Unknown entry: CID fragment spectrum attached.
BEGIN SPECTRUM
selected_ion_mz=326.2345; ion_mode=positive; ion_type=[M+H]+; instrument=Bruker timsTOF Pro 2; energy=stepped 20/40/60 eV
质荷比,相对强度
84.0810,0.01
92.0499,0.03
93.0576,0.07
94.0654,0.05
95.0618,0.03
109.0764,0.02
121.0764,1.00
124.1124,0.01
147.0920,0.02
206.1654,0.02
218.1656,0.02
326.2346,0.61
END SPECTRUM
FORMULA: C19H27N5
SMILES: Cc1cc(NCC2CCCN(C3CC3)C2c2ccnn2C)ccn1
